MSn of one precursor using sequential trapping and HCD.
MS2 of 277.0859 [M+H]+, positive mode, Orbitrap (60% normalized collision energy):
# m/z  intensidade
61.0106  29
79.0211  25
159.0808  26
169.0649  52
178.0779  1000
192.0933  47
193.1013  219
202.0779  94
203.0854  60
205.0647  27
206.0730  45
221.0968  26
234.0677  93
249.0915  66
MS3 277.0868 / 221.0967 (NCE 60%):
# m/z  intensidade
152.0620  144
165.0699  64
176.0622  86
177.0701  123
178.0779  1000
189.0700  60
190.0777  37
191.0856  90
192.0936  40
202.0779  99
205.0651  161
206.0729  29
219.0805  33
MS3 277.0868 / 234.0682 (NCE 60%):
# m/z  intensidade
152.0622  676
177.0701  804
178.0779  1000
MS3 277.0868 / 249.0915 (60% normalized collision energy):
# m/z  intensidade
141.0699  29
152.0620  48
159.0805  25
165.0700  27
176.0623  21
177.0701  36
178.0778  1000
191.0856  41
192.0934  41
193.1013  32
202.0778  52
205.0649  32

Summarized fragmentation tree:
C18H13O3+, minus C2O2 gives C16H13O+
C18H13O3+, minus C2H3O gives C16H10O2+
C18H13O3+, minus CO gives C17H13O2+
1. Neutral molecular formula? C18H12O3
2. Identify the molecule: Tanshinone I
3. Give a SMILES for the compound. Cc1coc2c1C(=O)C(=O)c1c-2ccc2c(C)cccc12
4. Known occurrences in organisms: Salvia miltiorrhiza, Salvia yunnanensis, Salvia trijuga, Salvia przewalskii and others
